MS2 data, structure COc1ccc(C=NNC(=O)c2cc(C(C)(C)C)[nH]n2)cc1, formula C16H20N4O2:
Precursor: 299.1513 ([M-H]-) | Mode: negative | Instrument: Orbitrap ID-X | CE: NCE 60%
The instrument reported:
118.0292 | 100
41.9980 | 77
123.0921 | 31
65.0139 | 29
166.0977 | 6
148.0872 | 3
